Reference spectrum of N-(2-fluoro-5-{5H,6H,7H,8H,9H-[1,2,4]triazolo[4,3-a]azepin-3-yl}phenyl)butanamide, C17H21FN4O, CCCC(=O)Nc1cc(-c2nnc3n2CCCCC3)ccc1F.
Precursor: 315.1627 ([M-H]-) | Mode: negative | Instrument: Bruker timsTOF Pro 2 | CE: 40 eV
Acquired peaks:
295.1551	999	C17H19N4O-
279.1269	247
185.0702	221
132.0593	118
240.0964	84
CCS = 190.6
